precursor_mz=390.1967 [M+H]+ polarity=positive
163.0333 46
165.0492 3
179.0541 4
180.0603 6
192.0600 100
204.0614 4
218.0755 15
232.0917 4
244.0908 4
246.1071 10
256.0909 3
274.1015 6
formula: C19H27N5O2S
rdbe: 9
name: 2-[(1-{5,6-dimethylthieno[2,3-d]pyrimidin-4-yl}piperidin-4-yl)formamido]-N-propylacetamide
smiles: CCCNC(=O)CNC(=O)C1CCN(c2ncnc3sc(C)c(C)c23)CC1
instrument: Bruker timsTOF Pro 2
collision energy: 60 eV
ccs: 189.7
